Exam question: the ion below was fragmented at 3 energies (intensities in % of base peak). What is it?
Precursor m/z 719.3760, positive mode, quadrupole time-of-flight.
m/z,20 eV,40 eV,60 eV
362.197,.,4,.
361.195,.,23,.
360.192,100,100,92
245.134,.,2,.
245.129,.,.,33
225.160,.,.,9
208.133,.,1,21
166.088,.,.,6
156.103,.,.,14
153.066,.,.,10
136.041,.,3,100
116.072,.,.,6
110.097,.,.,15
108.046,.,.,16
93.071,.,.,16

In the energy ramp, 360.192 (C19H26N3O4+) starts as the base peak and 136.041 (C7H6NO2+) ends as it.
Question: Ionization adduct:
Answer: [2M+H]+
Question: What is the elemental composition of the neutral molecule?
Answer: C19H25N3O4
Question: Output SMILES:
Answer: COC1(C(=O)NC2CC3CCC(C2)N3C(=O)c2conc2C2CC2)CC1
